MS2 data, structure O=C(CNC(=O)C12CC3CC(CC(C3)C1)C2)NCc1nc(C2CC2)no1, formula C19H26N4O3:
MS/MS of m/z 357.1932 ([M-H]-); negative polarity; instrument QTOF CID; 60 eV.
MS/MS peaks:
174.129	1000
218.118	928
235.145	650
71.025	545 "C2H3N2O-"
192.139	273
202.127	154 "C13H16NO-"
272.136	106
228.149	97
98.009	81
109.029	77
178.124	64 "C11H16NO-"
178.162	60 "C12H20N-"
83.025	58 "C3H3N2O-"
245.132	39
138.068	34 "C6H8N3O-"
111.019	24
CCS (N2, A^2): 198.6
